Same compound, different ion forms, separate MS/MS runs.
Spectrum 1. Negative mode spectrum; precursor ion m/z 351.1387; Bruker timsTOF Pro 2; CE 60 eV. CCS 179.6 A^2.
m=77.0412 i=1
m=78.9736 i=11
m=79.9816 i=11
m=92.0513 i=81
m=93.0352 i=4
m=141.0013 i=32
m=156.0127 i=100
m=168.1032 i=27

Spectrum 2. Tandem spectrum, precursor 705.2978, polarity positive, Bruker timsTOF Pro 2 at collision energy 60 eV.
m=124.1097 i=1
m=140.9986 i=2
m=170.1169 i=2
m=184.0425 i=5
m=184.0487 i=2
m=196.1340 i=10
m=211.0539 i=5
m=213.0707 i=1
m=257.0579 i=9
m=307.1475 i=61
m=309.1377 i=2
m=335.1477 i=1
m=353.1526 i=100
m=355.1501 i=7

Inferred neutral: 352.1460 from 351.1387 as [M-H]-, 352.1453 from 705.2978 as [2M+H]+
Give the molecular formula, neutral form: C17H24N2O4S. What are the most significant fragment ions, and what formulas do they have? from the [2M+H]+ precursor, 353.1526 C17H25N2O4S+; 307.1475 C16H23N2O2S+; 257.0579 C10H13N2O4S+; 211.0539 C9H11N2O2S+; 196.1340 C11H18NO2+. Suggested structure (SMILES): O=C(O)C1CC2CCCCC2N1CCNS(=O)(=O)c1ccccc1.
